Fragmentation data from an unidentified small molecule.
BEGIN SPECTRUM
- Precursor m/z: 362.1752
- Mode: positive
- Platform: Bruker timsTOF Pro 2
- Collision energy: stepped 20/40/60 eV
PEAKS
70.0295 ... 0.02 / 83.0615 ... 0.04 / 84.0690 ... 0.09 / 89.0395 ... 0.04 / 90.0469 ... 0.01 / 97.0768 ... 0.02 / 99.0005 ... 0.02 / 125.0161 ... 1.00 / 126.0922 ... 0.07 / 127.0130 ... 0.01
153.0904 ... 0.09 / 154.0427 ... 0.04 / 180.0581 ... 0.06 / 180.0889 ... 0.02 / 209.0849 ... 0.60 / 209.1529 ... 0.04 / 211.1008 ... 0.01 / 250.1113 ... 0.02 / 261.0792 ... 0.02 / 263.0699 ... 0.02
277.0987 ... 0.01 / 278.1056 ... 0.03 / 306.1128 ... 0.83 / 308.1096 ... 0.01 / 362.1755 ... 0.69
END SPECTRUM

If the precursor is [M+H]+, then M = 362.1752 - 1.0073 = 361.1679 Da.
Mass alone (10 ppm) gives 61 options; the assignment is C18H24ClN5O, error +2.7 ppm, RDBE 9.
Reading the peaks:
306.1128 C14H17ClN5O+, loss of butene (C4H8)
209.0849 C11H14ClN2+, loss of C7H11N3O
180.0581 C10H11ClN+, loss of C8H14N4O
154.0427 C8H9ClN+, loss of C10H16N4O
125.0161 C7H6Cl+, loss of C11H19N5O; chlorobenzyl
84.0690 C4H8N2+, loss of C14H17ClN3O
83.0615 C4H7N2+, loss of C14H18ClN3O
Substructures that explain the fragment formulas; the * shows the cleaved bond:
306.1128 *n1cc(C(=O)N2CCN(Cc3cccc(Cl)c3)CC2)nn1
209.0849 *N1CCN(Cc2cccc(Cl)c2)CC1
125.0161 *Cc1cccc(Cl)c1
84.0690 *N1CCN(*)CC1
The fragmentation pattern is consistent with CC(C)(C)n1cc(C(=O)N2CCN(Cc3cccc(Cl)c3)CC2)nn1, formula C18H24ClN5O.
